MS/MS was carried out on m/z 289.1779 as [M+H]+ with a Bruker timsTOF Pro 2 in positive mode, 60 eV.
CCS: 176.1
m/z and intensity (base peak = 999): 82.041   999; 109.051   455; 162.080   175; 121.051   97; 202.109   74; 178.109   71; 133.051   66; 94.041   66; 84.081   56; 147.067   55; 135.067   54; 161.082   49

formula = C14H20N6O
groups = lactam; aniline nitrogen
smiles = CC(C)c1nnc2c(NC3CCC(=O)NC3C)nccn12
